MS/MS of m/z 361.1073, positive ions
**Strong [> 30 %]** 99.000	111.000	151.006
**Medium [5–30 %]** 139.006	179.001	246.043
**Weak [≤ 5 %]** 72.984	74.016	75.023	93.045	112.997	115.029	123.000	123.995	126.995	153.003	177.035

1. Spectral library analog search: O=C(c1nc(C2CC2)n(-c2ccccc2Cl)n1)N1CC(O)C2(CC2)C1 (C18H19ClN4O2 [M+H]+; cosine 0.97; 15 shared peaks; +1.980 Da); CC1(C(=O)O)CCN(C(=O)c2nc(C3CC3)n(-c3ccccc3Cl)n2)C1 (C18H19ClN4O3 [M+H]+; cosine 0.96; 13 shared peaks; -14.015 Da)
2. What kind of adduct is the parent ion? [M+H]+
3. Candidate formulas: C17H17ClN4O3 (+3.1 ppm), C15H18F6OS (+4.9 ppm), C13H13FN10S (-8.1 ppm), C16H22Cl2F4 (-9.6 ppm); 120 CHNOPSFCl formulas within 10 ppm
4. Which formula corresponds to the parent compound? C17H17ClN4O3
5. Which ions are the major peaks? 246.043 C12H9ClN3O+; 111.000 C6H4Cl+
6. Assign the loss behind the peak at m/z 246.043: C5H9NO2
7. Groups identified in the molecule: carboxylic acid; amide; benzene ring; pyrrolidine; aryl chloride
8. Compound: (2R)-1-[1-(2-chlorophenyl)-5-cyclopropyl-1H-1,2,4-triazole-3-carbonyl]pyrrolidine-2-carboxylic acid
9. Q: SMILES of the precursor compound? O=C(O)C1CCCN1C(=O)c1nc(C2CC2)n(-c2ccccc2Cl)n1
10. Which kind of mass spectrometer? Bruker timsTOF Pro 2
11. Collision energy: 60 eV
